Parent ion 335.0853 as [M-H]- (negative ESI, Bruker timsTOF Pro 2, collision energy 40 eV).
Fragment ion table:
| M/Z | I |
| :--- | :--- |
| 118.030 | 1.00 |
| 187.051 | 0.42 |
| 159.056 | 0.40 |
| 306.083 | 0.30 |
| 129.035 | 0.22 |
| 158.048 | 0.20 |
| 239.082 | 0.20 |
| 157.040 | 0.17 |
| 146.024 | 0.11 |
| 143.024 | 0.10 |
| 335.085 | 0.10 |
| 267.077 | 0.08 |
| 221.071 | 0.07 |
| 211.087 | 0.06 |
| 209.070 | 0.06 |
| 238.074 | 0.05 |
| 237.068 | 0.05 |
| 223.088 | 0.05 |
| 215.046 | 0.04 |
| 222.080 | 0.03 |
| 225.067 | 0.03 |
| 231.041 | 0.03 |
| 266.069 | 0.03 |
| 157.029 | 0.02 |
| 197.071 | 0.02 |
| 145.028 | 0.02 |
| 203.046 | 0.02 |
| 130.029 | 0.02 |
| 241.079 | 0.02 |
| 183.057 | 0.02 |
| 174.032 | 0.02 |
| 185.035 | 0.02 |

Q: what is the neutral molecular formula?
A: C16H14F2N2O4
Q: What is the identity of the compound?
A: (3,3-difluorocyclobutyl)methyl 3-(1,3-dioxaindan-5-yl)-1H-pyrazole-5-carboxylate
Q: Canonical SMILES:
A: O=C(OCC1CC(F)(F)C1)c1cc(-c2ccc3c(c2)OCO3)n[nH]1
